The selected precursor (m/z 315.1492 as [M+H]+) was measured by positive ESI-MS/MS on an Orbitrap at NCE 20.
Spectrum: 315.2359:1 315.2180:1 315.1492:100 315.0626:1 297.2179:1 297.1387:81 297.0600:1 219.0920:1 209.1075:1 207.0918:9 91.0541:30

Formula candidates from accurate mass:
C21H18N2O (0.0 ppm), C14H28Cl2O3 (+1.2 ppm), C13H28ClO4P (+1.8 ppm), C8H23ClN8OS (+4.8 ppm), C14H15FN8 (+4.9 ppm); 21 CHNOPSFCl formulas within 5 ppm
MolecularFormula:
C21H18N2O
Q: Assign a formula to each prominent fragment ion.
297.1387 C21H17N2+, 207.0918 C14H11N2+, 91.0541 C7H7+
Neutral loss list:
H2O (water) to 297.1387
What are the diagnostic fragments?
91.0541 = benzyl/tropylium
DBE:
14
Present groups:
alcohol; benzene ring; imidazole
Can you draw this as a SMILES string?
OC(c1ccccc1)c1nc2ccccc2n1Cc1ccccc1
